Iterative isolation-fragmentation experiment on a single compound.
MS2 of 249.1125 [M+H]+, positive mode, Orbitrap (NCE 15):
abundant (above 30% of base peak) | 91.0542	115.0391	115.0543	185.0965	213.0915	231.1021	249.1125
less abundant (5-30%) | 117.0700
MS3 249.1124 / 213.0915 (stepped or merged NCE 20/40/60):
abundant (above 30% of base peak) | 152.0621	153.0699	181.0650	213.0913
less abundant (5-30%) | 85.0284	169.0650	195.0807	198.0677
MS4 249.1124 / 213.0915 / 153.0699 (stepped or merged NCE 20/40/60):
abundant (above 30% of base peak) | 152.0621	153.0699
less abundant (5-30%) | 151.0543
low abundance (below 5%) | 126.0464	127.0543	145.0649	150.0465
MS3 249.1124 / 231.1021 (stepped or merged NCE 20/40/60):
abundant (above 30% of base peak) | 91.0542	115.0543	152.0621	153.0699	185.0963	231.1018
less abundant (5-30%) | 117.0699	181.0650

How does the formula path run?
C14H17O4+, minus H4O2 gives C14H13O2+, minus C2H4O2 gives C12H9+
C14H17O4+, minus H2O gives C14H15O3+
1. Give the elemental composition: C14H16O4
2. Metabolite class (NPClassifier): Shikimates and Phenylpropanoids; Styrylpyrones
3. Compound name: (+)-Dihydrokawain-5-ol
4. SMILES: COC1=CC(=O)OC(CCc2ccccc2)C1O
